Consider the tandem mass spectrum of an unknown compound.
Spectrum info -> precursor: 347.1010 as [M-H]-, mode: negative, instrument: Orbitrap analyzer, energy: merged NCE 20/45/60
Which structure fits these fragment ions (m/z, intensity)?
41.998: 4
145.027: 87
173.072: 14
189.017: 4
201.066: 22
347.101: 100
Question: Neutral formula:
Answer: C18H15F3N2O2
Question: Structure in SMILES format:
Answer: O=C(Nc1cccc(N2CCCC2=O)c1)c1ccc(C(F)(F)F)cc1
